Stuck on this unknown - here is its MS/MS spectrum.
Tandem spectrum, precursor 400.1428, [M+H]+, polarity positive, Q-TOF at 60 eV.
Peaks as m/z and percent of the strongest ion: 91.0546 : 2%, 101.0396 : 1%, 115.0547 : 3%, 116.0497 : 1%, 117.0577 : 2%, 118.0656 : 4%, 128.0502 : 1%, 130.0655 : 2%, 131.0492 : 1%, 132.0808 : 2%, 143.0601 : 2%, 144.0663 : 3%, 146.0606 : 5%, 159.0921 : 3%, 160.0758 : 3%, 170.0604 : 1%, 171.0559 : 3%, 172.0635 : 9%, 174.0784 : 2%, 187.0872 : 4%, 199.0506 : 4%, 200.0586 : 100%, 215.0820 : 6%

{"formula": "C21H22ClN3O3", "groups": "amide; methoxy; benzene ring; pyrazole; aryl chloride", "smiles": "COc1ccccc1-c1nn(C)cc1C(=O)NCC(OC)c1ccccc1Cl"}
